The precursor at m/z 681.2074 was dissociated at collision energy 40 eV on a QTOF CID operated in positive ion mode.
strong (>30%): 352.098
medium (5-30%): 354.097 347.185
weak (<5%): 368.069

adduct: [2M+Na]+
formula: C18H19NO3S
